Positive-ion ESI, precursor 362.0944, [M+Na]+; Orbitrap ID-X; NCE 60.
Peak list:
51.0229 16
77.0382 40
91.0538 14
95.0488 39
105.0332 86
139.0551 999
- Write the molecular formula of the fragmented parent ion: C15H18FN3NaO3S+
- Label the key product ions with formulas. 105.0332 C7H5O+; 77.0382 C6H5+
- From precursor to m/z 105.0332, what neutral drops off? C8H13FN3NaO2S
- Are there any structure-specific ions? 77.0382 = phenyl
- What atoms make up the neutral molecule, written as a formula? C15H18FN3O3S
- In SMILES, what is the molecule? COc1ccc(CS(=O)(=O)c2nnc3n2CCCCC3)cc1F
- What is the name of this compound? 3-[(3-fluoro-4-methoxyphenyl)methanesulfonyl]-5H,6H,7H,8H,9H-[1,2,4]triazolo[4,3-a]azepine
